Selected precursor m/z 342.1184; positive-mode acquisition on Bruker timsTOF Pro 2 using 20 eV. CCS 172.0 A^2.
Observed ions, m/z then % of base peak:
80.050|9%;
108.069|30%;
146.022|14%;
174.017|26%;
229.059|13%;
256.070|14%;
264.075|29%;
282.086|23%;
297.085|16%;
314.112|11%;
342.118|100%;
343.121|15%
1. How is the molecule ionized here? [M+H]+
2. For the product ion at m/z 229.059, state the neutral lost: C4H7N3O
3. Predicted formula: C14H14F3N5O2
4. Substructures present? amide, methoxy, pyridine, pyrrolidine, trifluoromethyl
5. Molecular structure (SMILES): COC1CN(C(=O)c2ccc(C(F)(F)F)cn2)CC1c1c[nH]nn1
6. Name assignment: 2-[(3S,4S)-3-methoxy-4-(1H-1,2,3-triazol-4-yl)pyrrolidine-1-carbonyl]-5-(trifluoromethyl)pyridine
